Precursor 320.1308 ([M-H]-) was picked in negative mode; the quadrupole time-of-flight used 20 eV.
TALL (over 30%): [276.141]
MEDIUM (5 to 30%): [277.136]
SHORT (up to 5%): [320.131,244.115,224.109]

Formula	C17H20FNO4
Groups	carboxylic acid; amide; methoxy; benzene ring; aryl fluoride
Smiles	COC1(CC(=O)N2CCc3cc(F)c(C(=O)O)cc3C2)CCC1
